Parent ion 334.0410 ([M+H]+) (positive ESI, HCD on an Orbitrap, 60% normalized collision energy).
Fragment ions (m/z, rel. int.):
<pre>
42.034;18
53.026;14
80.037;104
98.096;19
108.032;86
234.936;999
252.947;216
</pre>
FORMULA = C11H16IN3O
SMILES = C1CCCN(C(=O)c2nn(C)cc2I)CC1
NAME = 1-[(4-iodo-1-methyl-1H-pyrazol-3-yl)carbonyl]azepane
